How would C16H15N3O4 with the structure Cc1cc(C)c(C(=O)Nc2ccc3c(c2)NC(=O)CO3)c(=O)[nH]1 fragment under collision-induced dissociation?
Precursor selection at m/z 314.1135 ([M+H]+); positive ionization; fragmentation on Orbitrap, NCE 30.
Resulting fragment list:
314.1122 / 9 (C16H16N3O4+), 272.1027 / 15 (C14H14N3O3+), 269.0553 / 64 (C14H9N2O4+),
227.0447 / 100, 199.0135 / 12, 86.0962 / 3
